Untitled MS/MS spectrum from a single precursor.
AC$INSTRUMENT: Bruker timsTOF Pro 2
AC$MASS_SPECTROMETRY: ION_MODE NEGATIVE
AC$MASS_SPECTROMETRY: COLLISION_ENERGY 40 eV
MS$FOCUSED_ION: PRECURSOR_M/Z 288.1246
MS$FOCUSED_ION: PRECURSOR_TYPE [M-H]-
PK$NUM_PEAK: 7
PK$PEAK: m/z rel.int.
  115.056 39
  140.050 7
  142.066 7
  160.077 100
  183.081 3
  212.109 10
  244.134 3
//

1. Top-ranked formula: C16H19NO4
2. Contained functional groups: carboxylic acid, amide, methoxy, benzene ring, pyrrolidine
3. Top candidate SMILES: COC1(C(=O)O)CCN(C(=O)C2Cc3ccccc3C2)C1
